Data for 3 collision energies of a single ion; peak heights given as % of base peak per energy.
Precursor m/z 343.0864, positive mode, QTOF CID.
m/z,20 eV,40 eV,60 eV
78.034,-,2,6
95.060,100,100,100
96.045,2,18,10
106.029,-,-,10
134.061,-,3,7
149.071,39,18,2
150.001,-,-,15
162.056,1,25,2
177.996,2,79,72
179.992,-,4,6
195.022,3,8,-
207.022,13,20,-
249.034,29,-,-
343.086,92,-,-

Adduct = [M+H]+
Formula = C16H14N4O3S
Smiles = O=C(CCNC(=O)c1csc(-c2ccoc2)n1)Nc1ccncc1
